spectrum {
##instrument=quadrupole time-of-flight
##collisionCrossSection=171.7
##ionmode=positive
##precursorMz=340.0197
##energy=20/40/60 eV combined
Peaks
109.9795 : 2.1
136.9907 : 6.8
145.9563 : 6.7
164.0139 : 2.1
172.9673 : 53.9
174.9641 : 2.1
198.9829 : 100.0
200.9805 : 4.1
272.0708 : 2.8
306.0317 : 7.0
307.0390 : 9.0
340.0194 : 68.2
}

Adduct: [M+H]+
Neutral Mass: 339.0112
Precursor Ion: C13H12Cl2N5S+
Fragments: 198.9829 C8H5Cl2N2+
Formula: C13H11Cl2N5S
Rdbe: 10
Groups: aniline nitrogen, thioether, pyridine, imidazole, pyrimidine, aryl chloride
Smiles: Cc1cc(N)nc(SCc2cn3cc(Cl)cc(Cl)c3n2)n1
